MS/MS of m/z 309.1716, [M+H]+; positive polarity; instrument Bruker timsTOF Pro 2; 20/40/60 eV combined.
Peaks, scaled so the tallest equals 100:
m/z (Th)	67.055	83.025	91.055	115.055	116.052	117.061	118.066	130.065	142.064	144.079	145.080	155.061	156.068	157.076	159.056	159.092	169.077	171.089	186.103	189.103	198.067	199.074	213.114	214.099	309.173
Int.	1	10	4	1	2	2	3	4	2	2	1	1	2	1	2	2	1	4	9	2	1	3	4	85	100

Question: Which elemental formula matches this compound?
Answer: C18H20N4O
Question: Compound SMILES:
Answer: Cc1ccccc1-c1cc(NC(=O)C2(C#N)CCCC2)n(C)n1
Question: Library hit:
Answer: 1-cyano-N-[1-methyl-3-(2-methylphenyl)-1H-pyrazol-5-yl]cyclopentane-1-carboxamide
